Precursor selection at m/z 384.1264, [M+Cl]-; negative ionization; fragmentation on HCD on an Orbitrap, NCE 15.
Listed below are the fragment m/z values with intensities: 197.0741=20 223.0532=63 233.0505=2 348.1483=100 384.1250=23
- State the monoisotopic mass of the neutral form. 349.1572
- Formula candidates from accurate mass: C15H25ClFN3O3 (+0.4 ppm), C16H23N5O2S (-0.7 ppm), C11H24ClN9S (+1.7 ppm), C18H24ClN3O2 (+3.7 ppm); 25 CHNOPSFCl formulas within 5 ppm
- Formula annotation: C16H23N5O2S
- Propose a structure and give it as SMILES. CCCn1nccc1NC(=O)NC(CC)C(=O)NCc1cccs1
